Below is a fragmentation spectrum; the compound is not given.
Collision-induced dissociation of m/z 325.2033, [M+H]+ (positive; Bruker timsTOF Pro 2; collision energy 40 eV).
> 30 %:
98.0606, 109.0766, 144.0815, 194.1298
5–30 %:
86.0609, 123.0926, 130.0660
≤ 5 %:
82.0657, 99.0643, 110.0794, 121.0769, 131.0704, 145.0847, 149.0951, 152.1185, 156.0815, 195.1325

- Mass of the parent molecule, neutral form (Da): 324.1950
- Calculated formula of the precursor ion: C19H25N4O+
- Dominant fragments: 144.0815 C10H10N+, 109.0766 C6H9N2+, 98.0606 C5H8NO+
- Fragment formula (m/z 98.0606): C5H8NO+
- What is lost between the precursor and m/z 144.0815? C9H15N3O
- Which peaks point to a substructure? 130.0660 = indolylmethyl (quinolinium)
- Formula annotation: C19H24N4O
- Double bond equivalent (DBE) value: 10
- Can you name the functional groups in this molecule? tertiary amine, benzene ring, indole, morpholine, pyrazole
- Identify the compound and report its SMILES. Cn1nccc1CCN1CCOCC1Cc1c[nH]c2ccccc12
- Compound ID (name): 3-({4-[2-(1-methyl-1H-pyrazol-5-yl)ethyl]morpholin-3-yl}methyl)-1H-indole
